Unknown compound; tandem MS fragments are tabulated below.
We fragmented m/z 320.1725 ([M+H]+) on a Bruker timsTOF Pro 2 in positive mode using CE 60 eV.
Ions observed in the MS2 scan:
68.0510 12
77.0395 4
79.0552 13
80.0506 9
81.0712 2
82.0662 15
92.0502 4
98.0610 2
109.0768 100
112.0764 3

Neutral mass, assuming [M+H]+: 320.1725 - 1.0073 = 319.1652 Da.
Within 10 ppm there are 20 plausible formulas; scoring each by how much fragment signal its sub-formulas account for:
C12H22FN5O4 -1.1 ppm, 100%
C15H21N5O3 +2.5 ppm, 100%
C13H26N3O4P -2.7 ppm, 100%
Equal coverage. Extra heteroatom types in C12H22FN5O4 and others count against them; C15H21N5O3 stands (+2.5 ppm, RDBE 8).
Fragment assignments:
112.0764 C6H10NO+, loss of C9H12N4O2
109.0768 C6H9N2+, loss of C9H13N3O3
92.0502 C6H6N+, loss of C9H16N4O3
82.0662 C5H8N+, loss of C10H14N4O3
80.0506 C5H6N+, loss of C10H16N4O3
68.0510 C4H6N+, loss of C11H16N4O3
Structure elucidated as Cc1cc(C)n(CC(=O)N2CCOC(C)C2c2nc(C)no2)n1; its formula is C15H21N5O3.
